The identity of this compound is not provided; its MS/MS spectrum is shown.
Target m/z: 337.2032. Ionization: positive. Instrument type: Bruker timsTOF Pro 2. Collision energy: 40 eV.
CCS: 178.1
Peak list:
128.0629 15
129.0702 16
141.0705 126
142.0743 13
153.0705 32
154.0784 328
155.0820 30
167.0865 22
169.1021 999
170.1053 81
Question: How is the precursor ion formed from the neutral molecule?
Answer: [M+H]+
Question: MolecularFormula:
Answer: C20H24N4O
Question: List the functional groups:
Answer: tertiary amine; benzene ring; morpholine
Question: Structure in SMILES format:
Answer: CCc1ccc2ccccc2c1CN1CCOCC1c1ncnn1C
